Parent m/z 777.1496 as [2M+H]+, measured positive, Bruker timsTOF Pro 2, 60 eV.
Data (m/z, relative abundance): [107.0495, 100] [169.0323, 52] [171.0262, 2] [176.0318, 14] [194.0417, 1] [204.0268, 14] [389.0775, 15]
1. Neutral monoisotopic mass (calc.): 388.0705
2. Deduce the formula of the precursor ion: C32H31F6N4O8S2+
3. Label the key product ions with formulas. 204.0268 C8H5F3NO2+, 176.0318 C7H5F3NO+
4. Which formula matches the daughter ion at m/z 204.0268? C8H5F3NO2+
5. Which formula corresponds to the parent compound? C16H15F3N2O4S
6. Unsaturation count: 9
7. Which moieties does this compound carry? amide, sulfone, benzene ring, pyridine, trifluoromethyl
8. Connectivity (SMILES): CS(=O)(=O)c1ccc(CNC(=O)c2cccc(OCC(F)(F)F)n2)cc1
